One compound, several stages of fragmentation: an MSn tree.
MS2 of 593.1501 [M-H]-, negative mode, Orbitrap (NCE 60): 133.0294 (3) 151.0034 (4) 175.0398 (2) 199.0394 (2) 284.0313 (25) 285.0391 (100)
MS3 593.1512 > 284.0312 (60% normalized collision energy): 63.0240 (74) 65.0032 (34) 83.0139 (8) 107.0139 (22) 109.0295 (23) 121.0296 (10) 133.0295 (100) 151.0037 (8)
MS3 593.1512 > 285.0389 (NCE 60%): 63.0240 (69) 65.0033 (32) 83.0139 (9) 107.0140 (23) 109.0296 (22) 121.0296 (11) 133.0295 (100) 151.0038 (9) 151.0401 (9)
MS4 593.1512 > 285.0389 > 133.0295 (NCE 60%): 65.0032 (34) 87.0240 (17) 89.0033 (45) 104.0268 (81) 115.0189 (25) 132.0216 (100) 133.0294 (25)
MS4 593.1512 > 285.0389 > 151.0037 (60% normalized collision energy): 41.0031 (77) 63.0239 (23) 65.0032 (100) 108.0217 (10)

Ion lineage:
C27H29O15- -(C12H21O9)-> C15H8O6-
C27H29O15- -(C12H20O9)-> C15H9O6- -(C7H4O4)-> C8H5O2-
Suggest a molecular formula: C27H30O15
Inferred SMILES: CC1OC(OCC2OC(Oc3cc(O)c4c(=O)cc(-c5ccc(O)c(O)c5)oc4c3)C(O)C(O)C2O)C(O)C(O)C1O
Any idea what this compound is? Luteolin 7-rutinoside
